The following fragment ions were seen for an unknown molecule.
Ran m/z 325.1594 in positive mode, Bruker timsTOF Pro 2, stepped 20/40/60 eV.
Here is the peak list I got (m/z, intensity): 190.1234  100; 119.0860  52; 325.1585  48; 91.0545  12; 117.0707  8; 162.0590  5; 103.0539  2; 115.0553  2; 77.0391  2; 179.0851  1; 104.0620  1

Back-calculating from [M+H]+, 325.1594 - 1.0073 yields a neutral mass of 324.1521 Da.
Only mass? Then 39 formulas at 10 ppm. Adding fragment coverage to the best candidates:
C11H19F3N6O2 -0.1 ppm, 99%
C14H18F2N6O +3.4 ppm, 100%
C16H24N2O3S +4.2 ppm, 100%
C17H17FN6 +6.9 ppm, 100%
C16H24N2O3S and C17H17FN6 explain the fragments about equally well. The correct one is C16H24N2O3S (+4.2 ppm, RDBE 6).
Main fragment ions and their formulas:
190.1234 C12H16NO+, loss of C4H9NO2S
162.0590 C6H12NO2S+, loss of C10H13NO
119.0860 C9H11+, loss of C7H14N2O3S
117.0707 C9H9+, loss of C7H16N2O3S
91.0545 C7H7+, loss of C9H18N2O3S; benzyl/tropylium
Spectrum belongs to N-[2-(1,1-dioxo-1lambda6-thiomorpholin-4-yl)ethyl]-2-(2-ethylphenyl)acetamide (C16H24N2O3S); structure given as CCc1ccccc1CC(=O)NCCN1CCS(=O)(=O)CC1.
